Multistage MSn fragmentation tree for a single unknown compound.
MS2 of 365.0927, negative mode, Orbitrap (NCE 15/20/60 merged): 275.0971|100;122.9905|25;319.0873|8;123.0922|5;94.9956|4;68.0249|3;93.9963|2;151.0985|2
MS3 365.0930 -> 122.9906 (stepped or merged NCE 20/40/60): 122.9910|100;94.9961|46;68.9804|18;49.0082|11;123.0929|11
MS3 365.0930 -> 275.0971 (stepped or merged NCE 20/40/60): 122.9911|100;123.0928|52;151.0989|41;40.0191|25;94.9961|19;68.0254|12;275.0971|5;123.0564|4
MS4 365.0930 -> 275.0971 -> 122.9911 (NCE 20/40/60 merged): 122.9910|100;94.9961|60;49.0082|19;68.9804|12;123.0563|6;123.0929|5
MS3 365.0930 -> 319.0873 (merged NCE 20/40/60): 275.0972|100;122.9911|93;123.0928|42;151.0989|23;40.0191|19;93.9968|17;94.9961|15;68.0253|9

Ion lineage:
C15H17N4O5S- -(C9H14N4O4)-> C6H3OS-
C15H17N4O5S- -(C2H2O4)-> C13H15N4OS- -(C7H12N4)-> C6H3OS-
C15H17N4O5S- -(CH2O2)-> C14H15N4O3S-
adduct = [M+HCOO]-
formula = C14H16N4O3S
smiles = O=C(O)c1cn(C2CCCN(C(=O)Cc3ccsc3)C2)nn1
